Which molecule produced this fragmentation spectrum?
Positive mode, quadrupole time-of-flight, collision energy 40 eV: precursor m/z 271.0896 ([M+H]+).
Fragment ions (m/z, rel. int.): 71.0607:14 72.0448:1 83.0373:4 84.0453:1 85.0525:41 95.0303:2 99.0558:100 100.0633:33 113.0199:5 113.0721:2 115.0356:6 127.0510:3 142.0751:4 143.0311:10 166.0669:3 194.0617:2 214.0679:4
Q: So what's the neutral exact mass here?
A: 270.0816
Q: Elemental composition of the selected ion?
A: C12H13F2N2O3+
Q: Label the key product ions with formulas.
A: 100.0633 C4H8N2O+, 99.0558 C4H7N2O+, 85.0525 C4H7NO+
Q: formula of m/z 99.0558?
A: C4H7N2O+
Q: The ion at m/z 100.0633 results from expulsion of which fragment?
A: C8H5F2O2
Q: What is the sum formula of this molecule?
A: C12H12F2N2O3
Q: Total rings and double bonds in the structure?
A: 7
Q: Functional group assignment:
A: amide, lactam, benzene ring, piperazine, aryl fluoride
Q: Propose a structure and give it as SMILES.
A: O=C1CN(C(=O)COc2ccc(F)cc2F)CCN1
